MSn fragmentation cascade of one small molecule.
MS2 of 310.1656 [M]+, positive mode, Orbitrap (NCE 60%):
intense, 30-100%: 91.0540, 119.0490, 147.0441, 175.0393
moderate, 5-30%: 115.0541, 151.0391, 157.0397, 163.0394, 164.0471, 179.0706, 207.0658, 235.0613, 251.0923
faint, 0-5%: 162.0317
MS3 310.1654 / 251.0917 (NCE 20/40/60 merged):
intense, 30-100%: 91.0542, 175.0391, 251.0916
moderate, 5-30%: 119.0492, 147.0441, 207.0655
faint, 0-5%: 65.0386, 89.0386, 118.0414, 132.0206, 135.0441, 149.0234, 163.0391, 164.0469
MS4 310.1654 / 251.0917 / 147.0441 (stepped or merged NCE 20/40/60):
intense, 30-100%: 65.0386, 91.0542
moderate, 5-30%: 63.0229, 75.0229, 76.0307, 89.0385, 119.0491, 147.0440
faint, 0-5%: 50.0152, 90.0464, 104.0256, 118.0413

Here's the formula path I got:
C16H24NO5+, minus C3H9N gives C13H15O5+, minus C4H8O3 gives C9H7O2+
1. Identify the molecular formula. C16H24NO5+
2. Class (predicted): Phenylpropanoids and polyketides > Cinnamic acids and derivatives > Hydroxycinnamic acids and derivatives
3. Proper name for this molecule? sinapine iodide
4. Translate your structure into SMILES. COc1cc(C=CC(=O)OCC[N+](C)(C)C)cc(OC)c1O
